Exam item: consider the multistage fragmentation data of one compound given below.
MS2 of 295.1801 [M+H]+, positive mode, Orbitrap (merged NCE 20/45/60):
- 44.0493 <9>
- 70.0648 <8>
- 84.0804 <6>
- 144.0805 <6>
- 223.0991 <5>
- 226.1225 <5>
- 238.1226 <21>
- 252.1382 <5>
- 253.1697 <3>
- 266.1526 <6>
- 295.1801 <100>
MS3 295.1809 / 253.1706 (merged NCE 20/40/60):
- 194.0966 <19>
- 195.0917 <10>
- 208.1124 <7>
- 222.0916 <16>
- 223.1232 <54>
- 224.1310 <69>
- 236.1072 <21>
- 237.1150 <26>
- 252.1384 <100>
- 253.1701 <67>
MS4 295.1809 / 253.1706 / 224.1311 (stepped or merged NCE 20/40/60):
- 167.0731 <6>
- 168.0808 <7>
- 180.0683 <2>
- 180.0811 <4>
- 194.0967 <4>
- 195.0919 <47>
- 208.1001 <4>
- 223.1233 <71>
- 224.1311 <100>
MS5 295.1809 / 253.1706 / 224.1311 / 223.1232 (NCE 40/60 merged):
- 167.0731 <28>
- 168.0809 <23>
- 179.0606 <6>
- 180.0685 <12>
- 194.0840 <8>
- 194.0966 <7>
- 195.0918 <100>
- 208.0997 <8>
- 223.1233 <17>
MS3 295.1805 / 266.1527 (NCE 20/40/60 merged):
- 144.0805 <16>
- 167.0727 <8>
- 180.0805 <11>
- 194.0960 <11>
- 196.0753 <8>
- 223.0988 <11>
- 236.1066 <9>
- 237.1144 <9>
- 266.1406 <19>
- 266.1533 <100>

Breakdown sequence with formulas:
C19H23N2O+, minus C2H2O gives C17H21N2+, minus C2H5 gives C15H16N2+, minus H gives C15H15N2+
C19H23N2O+, minus CH3N gives C18H20NO+
Chemical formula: C19H22N2O. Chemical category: Eburnan-type alkaloids. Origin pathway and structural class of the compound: Alkaloids; Tryptophan alkaloids. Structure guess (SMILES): CCC12CCCN3CCc4c(n(c5ccccc45)C(=O)C1)C32. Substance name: eburnamonine.
